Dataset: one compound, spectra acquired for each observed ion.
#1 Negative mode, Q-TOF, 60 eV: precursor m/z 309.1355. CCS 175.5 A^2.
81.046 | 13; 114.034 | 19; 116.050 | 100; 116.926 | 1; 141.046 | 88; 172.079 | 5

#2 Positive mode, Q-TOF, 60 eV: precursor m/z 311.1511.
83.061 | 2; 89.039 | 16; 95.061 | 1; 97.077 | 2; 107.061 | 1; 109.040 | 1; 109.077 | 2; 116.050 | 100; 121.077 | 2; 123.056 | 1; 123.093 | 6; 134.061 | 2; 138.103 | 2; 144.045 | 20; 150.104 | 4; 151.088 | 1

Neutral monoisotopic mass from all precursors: 310.1428 from 309.1355 as [M-H]-, 310.1438 from 311.1511 as [M+H]+.
Formula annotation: C17H18N4O2
What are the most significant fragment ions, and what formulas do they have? from the [M-H]- precursor, 141.046 C9H5N2-, 116.050 C8H6N-, 114.034 C8H4N-, 81.046 C4H5N2-
Structure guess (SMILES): Cn1ccnc1C1OCCC1NC(=O)c1cccc2cc[nH]c12
Structure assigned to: N-[(2S,3S)-2-(1-methyl-1H-imidazol-2-yl)oxolan-3-yl]-1H-indole-7-carboxamide
